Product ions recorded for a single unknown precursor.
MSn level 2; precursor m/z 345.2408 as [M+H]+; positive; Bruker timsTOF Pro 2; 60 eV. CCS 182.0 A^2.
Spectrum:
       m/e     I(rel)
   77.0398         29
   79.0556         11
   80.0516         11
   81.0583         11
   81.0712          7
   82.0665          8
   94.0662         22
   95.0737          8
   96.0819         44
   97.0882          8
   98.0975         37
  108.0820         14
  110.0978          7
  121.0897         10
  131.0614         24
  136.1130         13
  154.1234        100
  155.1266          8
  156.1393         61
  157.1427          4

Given [M+H]+, one obtains M = 345.2408 - 1.0073 = 344.2335 Da.
Mass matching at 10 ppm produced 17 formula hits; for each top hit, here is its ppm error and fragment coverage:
C15H29FN6O2 -0.2 ppm, 90%
C16H33N4O2P -1.7 ppm, 90%
C18H28N6O +3.1 ppm, 93%
In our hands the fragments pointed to C18H28N6O: +3.1 ppm, RDBE 8.
Annotated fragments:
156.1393 C9H18NO+, loss of C9H11N5
154.1234 C9H16NO+, loss of C9H13N5
98.0975 C6H12N+, loss of C12H17N5O
96.0819 C6H10N+, loss of C12H19N5O
77.0398 C6H5+, loss of C12H24N6O; phenyl
Result: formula C18H28N6O, SMILES CC(O)CN1CCC(CN(C)Cc2nnnn2-c2ccccc2)CC1
